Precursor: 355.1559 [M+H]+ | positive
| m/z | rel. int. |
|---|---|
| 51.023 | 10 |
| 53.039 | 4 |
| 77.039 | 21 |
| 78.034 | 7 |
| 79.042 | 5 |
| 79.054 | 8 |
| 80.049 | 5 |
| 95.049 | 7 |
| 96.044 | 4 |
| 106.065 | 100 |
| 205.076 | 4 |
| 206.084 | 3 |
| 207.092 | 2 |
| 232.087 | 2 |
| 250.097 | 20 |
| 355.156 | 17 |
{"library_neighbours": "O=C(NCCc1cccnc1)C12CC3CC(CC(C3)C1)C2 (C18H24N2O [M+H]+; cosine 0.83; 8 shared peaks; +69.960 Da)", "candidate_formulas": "C22H18N4O (+1.6 ppm), C13H27ClN4O3S (-1.7 ppm), C15H28Cl2N2O3 (+2.6 ppm); 34 CHNOPSFCl formulas within 5 ppm", "formula": "C22H18N4O", "precursor_ion": "C22H19N4O+", "fragments": "250.097 C15H12N3O+, 106.065 C7H8N+, 79.042 C5H5N+, 78.034 C5H4N+, 77.039 C6H5+", "smiles": "O=C(NCCc1ccncc1)c1cc(-c2ccncc2)nc2ccccc12", "instrument": "Orbitrap ID-X, MSn scans merged into one pseudo-MS2", "collision_energy": "merged NCE 20/30/40/60"}
